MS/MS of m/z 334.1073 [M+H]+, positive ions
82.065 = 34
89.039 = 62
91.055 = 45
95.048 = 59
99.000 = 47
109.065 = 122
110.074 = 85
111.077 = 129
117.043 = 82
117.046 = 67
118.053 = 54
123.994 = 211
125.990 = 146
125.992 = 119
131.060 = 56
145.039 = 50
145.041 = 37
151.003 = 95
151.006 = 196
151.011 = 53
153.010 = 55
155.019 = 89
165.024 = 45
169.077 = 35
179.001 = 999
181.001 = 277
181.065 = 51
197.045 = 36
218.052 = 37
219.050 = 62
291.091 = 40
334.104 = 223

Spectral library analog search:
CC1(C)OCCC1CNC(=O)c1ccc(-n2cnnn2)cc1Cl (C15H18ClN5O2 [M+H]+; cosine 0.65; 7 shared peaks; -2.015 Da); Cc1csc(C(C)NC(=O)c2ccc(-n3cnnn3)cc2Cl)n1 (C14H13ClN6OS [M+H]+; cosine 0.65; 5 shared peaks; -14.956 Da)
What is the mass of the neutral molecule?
333.0993
Predicted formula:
C15H16ClN5O2
Best-matching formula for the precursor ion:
C15H17ClN5O2+
Label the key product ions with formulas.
123.994 C6H3ClN+; 109.065 C7H9O+; 95.048 C6H7O+
Library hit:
2-chloro-N-{2,2-dimethyl-3-oxabicyclo[3.1.0]hexan-1-yl}-4-(1H-1,2,3,4-tetrazol-1-yl)benzamide
Proposed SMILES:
CC1(C)OCC2CC21NC(=O)c1ccc(-n2cnnn2)cc1Cl
Which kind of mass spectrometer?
Bruker timsTOF Pro 2
Energy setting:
20/40/60 eV combined
Collision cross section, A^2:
191.4
